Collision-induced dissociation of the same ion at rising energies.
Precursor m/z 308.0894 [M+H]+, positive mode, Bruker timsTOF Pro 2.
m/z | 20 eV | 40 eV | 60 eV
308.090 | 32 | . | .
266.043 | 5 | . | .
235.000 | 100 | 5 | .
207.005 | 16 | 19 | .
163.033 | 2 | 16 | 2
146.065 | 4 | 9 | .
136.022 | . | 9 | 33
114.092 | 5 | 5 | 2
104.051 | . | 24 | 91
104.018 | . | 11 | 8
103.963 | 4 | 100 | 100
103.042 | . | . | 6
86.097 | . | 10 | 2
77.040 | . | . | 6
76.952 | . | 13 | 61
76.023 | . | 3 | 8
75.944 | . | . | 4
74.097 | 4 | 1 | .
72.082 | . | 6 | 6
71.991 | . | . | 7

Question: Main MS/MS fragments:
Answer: 235.000 C10H7N2OS2+, 207.005 C9H7N2S2+, 163.033 C8H7N2S+, 104.018 C3H6NOS+, 86.097 C5H12N+
Question: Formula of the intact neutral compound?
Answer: C14H17N3OS2
Question: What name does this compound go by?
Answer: N-methyl-2-[(3-phenyl-1,2,4-thiadiazol-5-yl)sulfanyl]-N-(propan-2-yl)acetamide
Question: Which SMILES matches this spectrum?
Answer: CC(C)N(C)C(=O)CSc1nc(-c2ccccc2)ns1
